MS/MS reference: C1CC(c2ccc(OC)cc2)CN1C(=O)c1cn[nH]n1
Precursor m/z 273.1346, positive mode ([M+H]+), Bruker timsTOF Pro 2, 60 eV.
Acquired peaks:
High | 77.0385 [C6H5+], 91.0544 [C7H7+], 96.0195 [C3H2N3O+], 103.0546 [C8H7+], 121.0651 [C8H9O+], 128.0622 [C10H8+], 131.0488 [C9H7O+]
Mid | 78.0462 [C6H6+], 115.0555 [C9H7+], 117.0699 [C9H9+], 127.0546 [C10H7+], 146.0735
CCS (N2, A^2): 166.6
